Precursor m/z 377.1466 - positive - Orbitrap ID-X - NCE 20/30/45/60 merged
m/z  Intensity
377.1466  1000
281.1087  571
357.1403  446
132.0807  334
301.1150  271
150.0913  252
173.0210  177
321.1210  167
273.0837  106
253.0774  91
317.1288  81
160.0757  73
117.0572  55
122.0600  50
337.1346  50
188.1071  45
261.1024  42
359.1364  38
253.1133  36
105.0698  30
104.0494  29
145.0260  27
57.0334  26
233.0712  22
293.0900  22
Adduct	[M+H]+
Formula	C20H19F3N2O2
Smiles	CCC(=O)N1CCCc2ccc(NC(=O)c3ccccc3C(F)(F)F)cc21
